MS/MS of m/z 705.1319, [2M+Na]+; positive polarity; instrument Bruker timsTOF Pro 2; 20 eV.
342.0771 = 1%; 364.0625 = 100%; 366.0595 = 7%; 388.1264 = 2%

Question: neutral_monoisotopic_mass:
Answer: 341.0722
Question: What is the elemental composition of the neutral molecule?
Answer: C18H15NO4S
Question: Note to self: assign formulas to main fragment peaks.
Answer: 364.0625 C18H15NNaO4S+
